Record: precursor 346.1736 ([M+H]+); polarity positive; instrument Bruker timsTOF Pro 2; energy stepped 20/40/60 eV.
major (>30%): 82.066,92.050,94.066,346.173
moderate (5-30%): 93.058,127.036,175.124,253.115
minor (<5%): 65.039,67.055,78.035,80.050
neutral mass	345.1653
precursor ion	C19H22F2N3O+
fragments	253.115 C13H15F2N2O+; 93.058 C6H7N+; 82.066 C5H8N+
formula	C19H21F2N3O
rdbe	10
groups	amide; tertiary amine; benzene ring; pyridine; piperidine; aryl fluoride
smiles	c1cc(F)c(F)cc1CC(=O)NC1CCN(Cc2cccnc2)CC1
